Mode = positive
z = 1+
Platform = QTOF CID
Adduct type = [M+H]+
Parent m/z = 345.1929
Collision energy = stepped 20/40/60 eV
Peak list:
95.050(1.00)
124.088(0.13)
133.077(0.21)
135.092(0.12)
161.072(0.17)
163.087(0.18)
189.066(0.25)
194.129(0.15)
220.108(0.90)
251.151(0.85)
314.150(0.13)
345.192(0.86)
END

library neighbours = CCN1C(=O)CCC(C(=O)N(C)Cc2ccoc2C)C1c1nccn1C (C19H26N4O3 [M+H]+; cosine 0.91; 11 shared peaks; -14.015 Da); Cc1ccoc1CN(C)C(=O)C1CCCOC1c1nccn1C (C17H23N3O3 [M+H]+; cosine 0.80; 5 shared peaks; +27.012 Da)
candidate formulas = C18H24N4O3 (+2.3 ppm), C10H28N6O5S (+4.2 ppm), C12H25N8O2P (+5.3 ppm), C11H29FN6OS2 (+8.1 ppm); 41 CHNOPSFCl formulas within 10 ppm
formula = C18H24N4O3
groups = amide; lactam; furan; imidazole
smiles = Cc1occc1CN(C)C(=O)C1CCC(=O)N(C)C1c1nccn1C
